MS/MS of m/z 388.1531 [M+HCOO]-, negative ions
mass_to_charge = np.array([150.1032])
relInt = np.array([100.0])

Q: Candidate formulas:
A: C16H26FN3S2 (-0.9 ppm), C12H23F2N3O6 (-1.7 ppm), C11H21N9O2S (+2.9 ppm), C15H25N3O4S (-4.9 ppm), C13H30ClN3OS2 (+8.8 ppm); 50 CHNOPSFCl formulas within 10 ppm
Q: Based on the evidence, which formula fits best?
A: C15H25N3O4S
Q: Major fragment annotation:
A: 150.1032 C8H12N3-
Q: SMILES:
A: COC(CS(=O)(=O)N1CCCC(c2ccn[nH]2)C1)C1CCOC1
Q: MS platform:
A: Bruker timsTOF Pro 2
Q: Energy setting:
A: 40 eV
Q: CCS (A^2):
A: 187.7
